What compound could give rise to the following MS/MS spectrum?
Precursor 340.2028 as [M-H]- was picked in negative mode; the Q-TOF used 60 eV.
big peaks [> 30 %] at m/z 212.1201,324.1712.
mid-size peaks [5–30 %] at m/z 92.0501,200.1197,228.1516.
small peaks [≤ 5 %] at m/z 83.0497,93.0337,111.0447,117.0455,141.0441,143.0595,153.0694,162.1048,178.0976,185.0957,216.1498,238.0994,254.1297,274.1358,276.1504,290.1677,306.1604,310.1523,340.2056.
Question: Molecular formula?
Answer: C20H27N3O2
Question: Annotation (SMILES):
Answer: Cc1c(C(C)(C)C)nn(-c2ccccc2)c1NC(=O)C1CCOCC1
